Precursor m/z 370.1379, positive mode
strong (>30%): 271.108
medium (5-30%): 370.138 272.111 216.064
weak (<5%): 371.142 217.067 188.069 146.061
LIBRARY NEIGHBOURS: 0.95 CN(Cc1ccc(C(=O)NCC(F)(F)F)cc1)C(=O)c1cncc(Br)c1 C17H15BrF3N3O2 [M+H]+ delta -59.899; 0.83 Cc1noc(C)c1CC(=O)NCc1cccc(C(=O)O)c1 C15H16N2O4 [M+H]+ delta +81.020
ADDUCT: [M+H]+
NEUTRAL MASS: 369.1300
FORMULA: C17H18F3N3O3
GROUPS: amide; benzene ring; trifluoromethyl
SMILES: Cc1onc(C)c1C(=O)N(C)Cc1ccc(C(=O)NCC(F)(F)F)cc1
INSTRUMENT: Bruker timsTOF Pro 2
COLLISION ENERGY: 20 eV
CCS: 191.8
